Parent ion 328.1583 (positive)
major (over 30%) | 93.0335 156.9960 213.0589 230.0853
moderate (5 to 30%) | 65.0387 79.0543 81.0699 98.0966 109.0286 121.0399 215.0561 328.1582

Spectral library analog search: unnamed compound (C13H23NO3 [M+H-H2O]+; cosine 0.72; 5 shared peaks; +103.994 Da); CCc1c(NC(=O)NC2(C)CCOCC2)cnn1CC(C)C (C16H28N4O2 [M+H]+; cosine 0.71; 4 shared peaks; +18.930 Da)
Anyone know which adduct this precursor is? [M+H]+
What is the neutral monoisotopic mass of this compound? 327.1504
What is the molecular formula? C16H25NO4S
Output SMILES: S(=O)(=O)(NC1CCC(CO)C1)c1ccc(OCC(C)C)cc1
Instrument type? Bruker timsTOF Pro 2
Which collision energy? stepped 20/40/60 eV
CCS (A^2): 181.5
